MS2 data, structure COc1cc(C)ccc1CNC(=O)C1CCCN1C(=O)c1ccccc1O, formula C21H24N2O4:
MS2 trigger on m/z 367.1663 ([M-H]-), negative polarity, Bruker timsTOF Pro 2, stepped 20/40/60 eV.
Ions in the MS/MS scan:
93.0348 2 C6H5O-
114.0559 26
134.0611 3 C8H8NO-
190.0867 7 C11H12NO2-
215.0841 15 C12H11N2O2-
237.0805 2
247.1093 4 C13H15N2O3-
247.1459 18 C14H19N2O2-
270.1134 9
367.1673 100 C21H23N2O4-
CCS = 188.9
